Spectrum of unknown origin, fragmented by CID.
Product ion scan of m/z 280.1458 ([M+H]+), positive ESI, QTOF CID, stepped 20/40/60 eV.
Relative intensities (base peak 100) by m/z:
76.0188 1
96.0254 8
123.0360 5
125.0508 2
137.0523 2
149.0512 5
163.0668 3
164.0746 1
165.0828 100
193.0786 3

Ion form [M+H]+; neutral M computed as 280.1458 - 1.0073 = 279.1385.
formula_candidates=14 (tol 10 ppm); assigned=C14H18FN3O2; error=+0.8 ppm; rdbe=7
Working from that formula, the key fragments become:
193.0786 C10H10FN2O+, loss of morpholine (C4H9NO)
165.0828 C9H10FN2+, loss of C5H9NO2
149.0512 C8H6FN2+, loss of C6H13NO2
123.0360 C6H4FN2+, loss of C8H15NO2
96.0254 C5H3FN+, loss of C9H16N2O2
Assign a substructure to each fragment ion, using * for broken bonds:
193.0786 *C(=O)C1CCCN1c1cccc(F)n1
165.0828 *C1CCCN1c1cccc(F)n1
149.0512 *CCCN(*)c1cccc(F)n1
123.0360 *CN(*)c1cccc(F)n1
Pretty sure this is O=C(C1CCCN1c1cccc(F)n1)N1CCOCC1 - formula checks out as C14H18FN3O2.
